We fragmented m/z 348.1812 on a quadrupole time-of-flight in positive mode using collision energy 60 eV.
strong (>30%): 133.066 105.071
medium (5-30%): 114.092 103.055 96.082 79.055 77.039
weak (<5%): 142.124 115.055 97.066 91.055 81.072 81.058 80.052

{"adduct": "[M+H]+", "formula": "C19H25NO5", "name": "1-(3,4-dihydro-2H-1-benzopyran-4-amido)-3-ethoxy-2,2-dimethylcyclobutane-1-carboxylic acid", "smiles": "CCOC1CC(NC(=O)C2CCOc3ccccc32)(C(=O)O)C1(C)C"}
